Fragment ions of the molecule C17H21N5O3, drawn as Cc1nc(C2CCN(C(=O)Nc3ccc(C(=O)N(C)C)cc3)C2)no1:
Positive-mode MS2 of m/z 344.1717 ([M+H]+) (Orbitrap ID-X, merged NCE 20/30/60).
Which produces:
strong (>30%): 146.024 [C8H4NO2+] 180.077 [C8H10N3O2+] 198.087
medium (5-30%): 43.018 [C2H3O+] 68.050 [C4H6N+] 72.044 [C3H6NO+] 84.056 95.060 [C5H7N2+] 96.044 [C5H6NO+] 108.056 [C5H6N3+] 137.071 [C7H9N2O+] 138.066 [C6H8N3O+] 151.050 [C7H7N2O2+] 154.097 [C7H12N3O+] 191.082 [C10H11N2O2+] 344.172 [C17H22N5O3+]
